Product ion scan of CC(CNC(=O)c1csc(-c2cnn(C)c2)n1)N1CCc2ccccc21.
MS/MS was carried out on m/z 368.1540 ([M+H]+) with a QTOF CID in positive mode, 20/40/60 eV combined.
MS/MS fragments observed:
120.0559=340
160.1125=32 (C11H14N+)
164.0281=166 (C7H6N3S+)
191.0392=34 (C8H7N4S+)
192.0231=999 (C8H6N3OS+)
194.0200=52
249.0811=771 (C11H13N4OS+)
251.0784=44
368.1547=238 (C19H22N5OS+)
